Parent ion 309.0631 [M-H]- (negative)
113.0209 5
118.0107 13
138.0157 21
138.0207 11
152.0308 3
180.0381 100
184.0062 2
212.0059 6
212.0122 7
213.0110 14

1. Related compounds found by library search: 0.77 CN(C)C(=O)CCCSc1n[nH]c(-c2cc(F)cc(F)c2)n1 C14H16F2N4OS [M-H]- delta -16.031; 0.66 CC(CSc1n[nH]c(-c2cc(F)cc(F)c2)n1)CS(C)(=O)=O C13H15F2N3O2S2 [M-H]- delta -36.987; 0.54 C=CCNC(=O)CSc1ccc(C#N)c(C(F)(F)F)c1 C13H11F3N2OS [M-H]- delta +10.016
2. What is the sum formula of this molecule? C13H12F2N4OS
3. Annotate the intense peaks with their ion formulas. 180.0381 C8H4F2N3-; 113.0209 C6H3F2-
4. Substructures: lactam, thioether, benzene ring, aryl fluoride
5. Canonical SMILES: CN1CCC(Sc2n[nH]c(-c3cc(F)cc(F)c3)n2)C1=O
6. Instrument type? Bruker timsTOF Pro 2
7. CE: 60 eV
8. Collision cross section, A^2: 167.6
